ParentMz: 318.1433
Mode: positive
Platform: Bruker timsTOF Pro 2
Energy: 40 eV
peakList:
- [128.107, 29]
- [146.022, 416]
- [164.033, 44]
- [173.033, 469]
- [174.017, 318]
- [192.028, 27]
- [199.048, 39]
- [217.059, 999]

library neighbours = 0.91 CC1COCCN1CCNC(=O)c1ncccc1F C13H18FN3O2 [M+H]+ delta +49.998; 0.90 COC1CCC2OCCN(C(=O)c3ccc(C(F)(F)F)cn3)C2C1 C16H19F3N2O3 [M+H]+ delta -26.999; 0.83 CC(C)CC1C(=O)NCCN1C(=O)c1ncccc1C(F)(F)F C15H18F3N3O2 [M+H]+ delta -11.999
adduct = [M+H]+
candidate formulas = C11H19F4N3O3 (-0.7 ppm), C14H18F3N3O2 (+2.9 ppm), C12H15N9O2 (+3.6 ppm), C16H19N3O4 (-4.8 ppm), C8H21ClFN7O3 (-5.7 ppm); 39 CHNOPSFCl formulas within 10 ppm
formula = C14H18F3N3O2
fragments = 217.059 C9H8F3N2O+, 199.048 C9H6F3N2+, 174.017 C7H3F3NO+, 173.033 C7H4F3N2+, 146.022 C6H3F3N+
rdbe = 6
groups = amide, tertiary amine, pyridine, morpholine, trifluoromethyl
name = N-[2-(3-methylmorpholin-4-yl)ethyl]-5-(trifluoromethyl)pyridine-2-carboxamide
smiles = CC1COCCN1CCNC(=O)c1ccc(C(F)(F)F)cn1
